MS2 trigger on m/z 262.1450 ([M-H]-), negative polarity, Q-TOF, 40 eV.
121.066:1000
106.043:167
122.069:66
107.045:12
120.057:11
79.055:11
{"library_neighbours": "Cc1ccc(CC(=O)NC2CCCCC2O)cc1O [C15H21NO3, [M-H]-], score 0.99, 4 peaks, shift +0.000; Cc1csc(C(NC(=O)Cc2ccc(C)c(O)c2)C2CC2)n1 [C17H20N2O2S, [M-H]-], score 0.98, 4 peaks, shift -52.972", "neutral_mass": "263.1521", "formula": "C15H21NO3", "precursor_ion": "C15H20NO3-", "fragments": "121.066 C8H9O-; 106.043 C7H6O-", "groups": "amide; phenol; alcohol; benzene ring", "smiles": "OC1CCC(NC(=O)Cc2ccc(C)c(O)c2)CC1"}
